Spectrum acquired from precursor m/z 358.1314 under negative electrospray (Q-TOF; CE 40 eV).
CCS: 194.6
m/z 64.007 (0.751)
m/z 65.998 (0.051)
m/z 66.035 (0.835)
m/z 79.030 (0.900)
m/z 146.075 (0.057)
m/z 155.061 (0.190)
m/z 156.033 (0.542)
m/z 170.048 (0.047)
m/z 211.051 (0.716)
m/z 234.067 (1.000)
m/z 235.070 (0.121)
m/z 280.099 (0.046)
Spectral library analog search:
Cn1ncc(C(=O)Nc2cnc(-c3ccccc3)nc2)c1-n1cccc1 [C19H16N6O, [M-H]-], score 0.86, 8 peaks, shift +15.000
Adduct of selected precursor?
[M-H]-
How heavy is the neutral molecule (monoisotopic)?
359.1382
Which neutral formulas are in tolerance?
C20H17N5O2 (+1.3 ppm), C10H23FN5O6P (+4.7 ppm), C17H23F2NO3S (+5.6 ppm), C11H25N3O8S (+6.8 ppm); 69 CHNOPSFCl formulas within 10 ppm
So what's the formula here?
C20H17N5O2
What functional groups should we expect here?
amide; benzene ring; pyridine; pyrazole
State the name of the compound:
1-methyl-N-[4-(pyridin-4-yloxy)phenyl]-5-(1H-pyrrol-1-yl)-1H-pyrazole-4-carboxamide
Proposed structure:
Cn1ncc(C(=O)Nc2ccc(Oc3ccncc3)cc2)c1-n1cccc1
